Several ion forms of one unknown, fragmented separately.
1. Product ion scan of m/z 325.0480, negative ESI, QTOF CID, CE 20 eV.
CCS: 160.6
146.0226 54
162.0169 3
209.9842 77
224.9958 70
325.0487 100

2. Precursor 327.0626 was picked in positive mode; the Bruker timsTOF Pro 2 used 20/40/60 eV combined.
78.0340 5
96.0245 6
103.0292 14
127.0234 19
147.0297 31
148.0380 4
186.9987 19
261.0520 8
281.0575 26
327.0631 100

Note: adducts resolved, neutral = 326.0553 from 325.0480 as [M-H]-, 326.0553 from 327.0626 as [M+H]+.
Q: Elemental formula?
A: C11H13F3N2O4S
Q: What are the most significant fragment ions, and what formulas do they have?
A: from the [M-H]- precursor, 224.9958 C6H4F3N2O2S-, 209.9842 C6H3F3NO2S-, 146.0226 C6H3F3N-
Q: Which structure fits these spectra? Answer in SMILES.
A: CC(C)C(NS(=O)(=O)c1cccnc1C(F)(F)F)C(=O)O
